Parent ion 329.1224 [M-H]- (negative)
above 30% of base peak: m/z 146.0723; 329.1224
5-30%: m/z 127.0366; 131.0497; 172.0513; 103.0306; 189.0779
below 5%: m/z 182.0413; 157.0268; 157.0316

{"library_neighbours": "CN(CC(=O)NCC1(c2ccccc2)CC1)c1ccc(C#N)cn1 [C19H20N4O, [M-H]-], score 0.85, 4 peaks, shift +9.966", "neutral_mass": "330.1292", "candidate_formulas": "C17H16F2N4O (+1.4 ppm), C10H22N2O10 (+6.8 ppm), C16H18N4O4 (-9.5 ppm), C15H24ClN2O2P (+9.9 ppm); 60 CHNOPSFCl formulas within 10 ppm", "formula": "C17H16F2N4O", "smiles": "CN(CC(=O)NCCc1cc(F)cc(F)c1)c1ccc(C#N)cn1", "name": "2-[(5-cyanopyridin-2-yl)(methyl)amino]-N-[2-(3,5-difluorophenyl)ethyl]acetamide", "instrument": "Bruker timsTOF Pro 2", "collision_energy": "20 eV", "ccs": "177.7"}
